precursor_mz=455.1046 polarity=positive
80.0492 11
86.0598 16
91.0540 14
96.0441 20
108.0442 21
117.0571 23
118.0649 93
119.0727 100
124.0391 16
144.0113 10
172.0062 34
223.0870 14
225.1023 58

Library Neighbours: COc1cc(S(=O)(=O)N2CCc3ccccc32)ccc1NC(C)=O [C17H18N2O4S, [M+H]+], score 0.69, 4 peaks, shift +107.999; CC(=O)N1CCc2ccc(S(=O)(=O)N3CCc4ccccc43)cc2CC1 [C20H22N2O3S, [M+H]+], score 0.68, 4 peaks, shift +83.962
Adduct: [M+H]+
Neutral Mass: 454.0981
Formula: C18H22N4O6S2
Precursor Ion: C18H23N4O6S2+
Fragments: 172.0062 C6H6NO3S+; 119.0727 C8H9N+; 118.0649 C8H8N+
Groups: amide; aniline nitrogen; sulfonamide; benzene ring; morpholine
Smiles: Cn1cc(S(=O)(=O)N2CCOCC2)cc1C(=O)NS(=O)(=O)N1CCc2ccccc21
Instrument: Orbitrap ID-X
Collision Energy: NCE 60%
